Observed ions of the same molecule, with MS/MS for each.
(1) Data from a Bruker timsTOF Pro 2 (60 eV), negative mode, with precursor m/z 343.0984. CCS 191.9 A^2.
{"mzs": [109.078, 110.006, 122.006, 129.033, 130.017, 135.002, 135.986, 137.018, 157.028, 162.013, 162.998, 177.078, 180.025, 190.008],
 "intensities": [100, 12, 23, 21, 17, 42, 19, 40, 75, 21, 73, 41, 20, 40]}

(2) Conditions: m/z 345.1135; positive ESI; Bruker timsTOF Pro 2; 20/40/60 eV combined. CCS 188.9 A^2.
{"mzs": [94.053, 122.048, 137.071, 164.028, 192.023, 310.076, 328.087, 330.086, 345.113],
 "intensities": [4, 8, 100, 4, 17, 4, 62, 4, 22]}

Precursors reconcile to 344.1057 from 343.0984 as [M-H]-, 344.1062 from 345.1135 as [M+H]+.
Q: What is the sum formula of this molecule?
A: C15H16N6O2S
Q: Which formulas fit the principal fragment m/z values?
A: from the [M-H]- precursor, 190.008 C8H4N3OS-; 162.013 C7H4N3S-; 109.078 C6H9N2-
Q: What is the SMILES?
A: CC(C)c1cc(C(=O)Nc2nc(-c3c[nH]c(C(N)=O)c3)cs2)n[nH]1
